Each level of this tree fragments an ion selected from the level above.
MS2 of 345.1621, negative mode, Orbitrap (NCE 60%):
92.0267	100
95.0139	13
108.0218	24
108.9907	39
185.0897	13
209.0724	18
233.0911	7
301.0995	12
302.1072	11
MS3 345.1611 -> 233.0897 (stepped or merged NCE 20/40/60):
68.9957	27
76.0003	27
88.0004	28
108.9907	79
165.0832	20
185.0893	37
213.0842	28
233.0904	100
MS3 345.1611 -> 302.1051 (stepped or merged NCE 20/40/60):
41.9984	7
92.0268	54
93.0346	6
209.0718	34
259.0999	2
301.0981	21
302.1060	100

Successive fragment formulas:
C22H21N2O2- -(C3H7)-> C19H14N2O2-
Question: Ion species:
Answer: [M-H]-
Question: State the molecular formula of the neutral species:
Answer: C22H22N2O2
Question: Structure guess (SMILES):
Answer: CCCOc1cccc(C(=O)Nc2ccc(Cc3ccncc3)cc2)c1
